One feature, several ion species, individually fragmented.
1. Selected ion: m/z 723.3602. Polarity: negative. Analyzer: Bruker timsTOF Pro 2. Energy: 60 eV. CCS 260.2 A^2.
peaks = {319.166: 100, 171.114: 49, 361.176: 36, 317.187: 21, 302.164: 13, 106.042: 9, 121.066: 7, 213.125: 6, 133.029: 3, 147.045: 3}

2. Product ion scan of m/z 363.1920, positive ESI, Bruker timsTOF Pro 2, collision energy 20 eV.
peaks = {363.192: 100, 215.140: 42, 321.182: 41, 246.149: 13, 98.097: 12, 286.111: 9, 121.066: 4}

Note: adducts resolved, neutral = 362.1837 from 723.3602 as [2M-H]-; 362.1847 from 363.1920 as [M+H]+.
Empirical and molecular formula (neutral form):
C19H26N2O5
Fragmentation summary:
from the [2M-H]- precursor, 361.176 C19H25N2O5-, 319.166 C17H23N2O4-, 317.187 C18H25N2O3-, 171.114 C8H15N2O2-, 121.066 C8H9O-
Structure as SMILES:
COc1ccccc1CC(=O)N1CCCC(N(CC(=O)O)C(C)=O)CC1
